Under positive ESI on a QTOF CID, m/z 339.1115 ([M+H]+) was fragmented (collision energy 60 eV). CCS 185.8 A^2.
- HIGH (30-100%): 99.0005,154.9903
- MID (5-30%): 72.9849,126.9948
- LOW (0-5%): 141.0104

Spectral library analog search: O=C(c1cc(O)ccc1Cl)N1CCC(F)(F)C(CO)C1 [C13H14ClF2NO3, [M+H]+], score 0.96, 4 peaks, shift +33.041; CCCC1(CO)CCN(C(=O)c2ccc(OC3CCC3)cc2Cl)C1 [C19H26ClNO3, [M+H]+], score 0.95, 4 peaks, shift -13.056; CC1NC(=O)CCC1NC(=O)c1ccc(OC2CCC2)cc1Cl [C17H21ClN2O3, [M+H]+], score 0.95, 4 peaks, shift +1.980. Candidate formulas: C16H19ClN2O4 (+2.6 ppm), C14H24ClFN2S2 (-3.3 ppm), C12H23N2O5PS (-6.8 ppm), C16H22Cl2F2O (+7.8 ppm), C11H17ClF2N6O2 (-8.1 ppm); 83 CHNOPSFCl formulas within 10 ppm. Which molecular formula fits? C16H19ClN2O4. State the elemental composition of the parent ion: C16H20ClN2O4+. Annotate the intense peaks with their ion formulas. 154.9903 C7H4ClO2+; 126.9948 C6H4ClO+; 99.0005 C5H4Cl+. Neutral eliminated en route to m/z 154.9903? C9H16N2O2. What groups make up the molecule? amide; carbamate; benzene ring; aryl chloride. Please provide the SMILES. CC(C)Oc1ccc(C(=O)N2CC3(CN(C)C(=O)O3)C2)c(Cl)c1.
